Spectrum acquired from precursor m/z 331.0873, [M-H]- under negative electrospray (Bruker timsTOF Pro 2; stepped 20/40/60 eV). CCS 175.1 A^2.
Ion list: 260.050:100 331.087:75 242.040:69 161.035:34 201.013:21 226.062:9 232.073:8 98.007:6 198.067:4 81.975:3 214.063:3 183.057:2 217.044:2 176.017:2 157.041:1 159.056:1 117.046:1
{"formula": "C15H16N4O3S", "smiles": "Cc1nc(C(=O)Nc2ccccc2C(=O)NCCC(N)=O)cs1"}
